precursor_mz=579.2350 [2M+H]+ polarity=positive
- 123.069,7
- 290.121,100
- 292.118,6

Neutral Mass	289.1136
Formula	C16H19NO2S
Fragments	290.121 C16H20NO2S+, 123.069 C7H9NO+
Smiles	Cc1cc(C)cc(CS(=O)Cc2ccn(C)c(=O)c2)c1
Instrument	Bruker timsTOF Pro 2
Collision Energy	20 eV
Ccs	230.7
